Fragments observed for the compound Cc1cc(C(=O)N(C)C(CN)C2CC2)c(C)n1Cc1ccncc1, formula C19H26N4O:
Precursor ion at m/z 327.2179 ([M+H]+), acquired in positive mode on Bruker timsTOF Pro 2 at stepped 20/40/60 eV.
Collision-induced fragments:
92.0500  10 [C6H6N+];
120.0452  3 [C7H6NO+];
121.0526  4;
144.0814  4;
198.0798  3 [C12H10N2O+];
213.1034  100 [C13H13N2O+];
296.1768  23 [C18H22N3O+];
327.2190  10 [C19H27N4O+]
